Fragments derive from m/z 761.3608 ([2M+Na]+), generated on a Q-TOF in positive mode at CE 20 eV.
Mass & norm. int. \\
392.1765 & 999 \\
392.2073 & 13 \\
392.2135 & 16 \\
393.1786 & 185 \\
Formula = C18H25F2N3O3
Rdbe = 7
